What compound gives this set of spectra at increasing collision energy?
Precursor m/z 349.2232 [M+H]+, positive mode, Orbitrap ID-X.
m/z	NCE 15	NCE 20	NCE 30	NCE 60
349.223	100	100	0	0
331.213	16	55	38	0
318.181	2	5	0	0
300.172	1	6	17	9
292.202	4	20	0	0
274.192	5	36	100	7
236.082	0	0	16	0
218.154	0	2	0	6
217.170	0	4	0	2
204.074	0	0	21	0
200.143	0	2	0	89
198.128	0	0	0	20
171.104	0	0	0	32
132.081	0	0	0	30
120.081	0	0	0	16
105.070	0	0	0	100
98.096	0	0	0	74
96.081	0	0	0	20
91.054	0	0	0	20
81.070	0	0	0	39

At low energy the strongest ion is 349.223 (C18H29N4O3+), but at high energy 105.070 (C8H9+) outgrows it.
FRAGMENTS: 331.213 C18H27N4O2+, 300.172 C17H22N3O2+, 292.202 C16H26N3O2+, 274.192 C16H24N3O+, 200.143 C14H18N+, 198.128 C14H16N+, 171.104 C12H13N+, 132.081 C9H10N+
FORMULA: C18H28N4O3
SMILES: CNC(=O)NCC(=O)NCC1CCN(CC(O)c2ccccc2)CC1
